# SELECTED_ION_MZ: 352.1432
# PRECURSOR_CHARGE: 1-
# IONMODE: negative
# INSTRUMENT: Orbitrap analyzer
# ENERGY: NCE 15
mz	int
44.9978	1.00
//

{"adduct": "[M+HCOO]-", "formula": "C16H22ClN3O", "smiles": "CC(C)(C)C(O)(CCc1ccc(Cl)cc1)Cn1cncn1", "name": "Tebuconazole"}
